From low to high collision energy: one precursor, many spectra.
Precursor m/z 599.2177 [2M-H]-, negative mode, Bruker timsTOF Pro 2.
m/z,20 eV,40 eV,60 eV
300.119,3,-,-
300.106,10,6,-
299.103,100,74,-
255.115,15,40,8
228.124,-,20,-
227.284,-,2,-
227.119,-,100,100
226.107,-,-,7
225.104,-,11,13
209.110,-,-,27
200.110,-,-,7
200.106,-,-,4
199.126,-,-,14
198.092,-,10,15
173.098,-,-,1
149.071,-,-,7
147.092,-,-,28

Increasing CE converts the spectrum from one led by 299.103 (C16H15N2O4-) to one led by 227.119 (C14H15N2O-).
Formula: C16H16N2O4
Smiles: Cc1cnc(C(=O)N2CCc3occc3C2C(=O)O)cc1C
